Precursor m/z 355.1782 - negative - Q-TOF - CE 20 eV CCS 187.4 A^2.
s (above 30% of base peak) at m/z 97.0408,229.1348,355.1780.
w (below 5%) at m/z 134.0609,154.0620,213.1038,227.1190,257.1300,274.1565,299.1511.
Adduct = [M-H]-
Precursor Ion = C19H23N4O3-
Fragments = 274.1565 C15H20N3O2-, 229.1348 C14H17N2O-, 97.0408 C4H5N2O-
Formula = C19H24N4O3
Smiles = Cc1cc(NC(=O)CN2CCC(NC(=O)c3ccccc3C)CC2)no1
